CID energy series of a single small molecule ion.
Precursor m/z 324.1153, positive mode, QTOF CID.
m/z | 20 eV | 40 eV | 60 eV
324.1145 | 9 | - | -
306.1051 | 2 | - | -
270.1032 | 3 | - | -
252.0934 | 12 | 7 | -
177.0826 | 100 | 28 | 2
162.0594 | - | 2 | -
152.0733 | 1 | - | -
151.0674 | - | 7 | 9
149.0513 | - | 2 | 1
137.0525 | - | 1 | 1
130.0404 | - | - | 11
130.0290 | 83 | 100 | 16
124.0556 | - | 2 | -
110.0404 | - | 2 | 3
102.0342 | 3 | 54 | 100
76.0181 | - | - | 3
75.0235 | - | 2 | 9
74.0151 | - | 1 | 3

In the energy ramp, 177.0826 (C10H10FN2+) starts as the base peak and 102.0342 (C7H4N+) ends as it.
{"adduct": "[M+H]+", "fragments": "252.0934 C15H11FN3+, 177.0826 C10H10FN2+, 130.0290 C8H4NO+, 102.0342 C7H4N+", "formula": "C18H14FN3O2", "smiles": "CN1C(=O)CCN(C(=O)c2cccc(C#N)c2)c2ccc(F)cc21"}
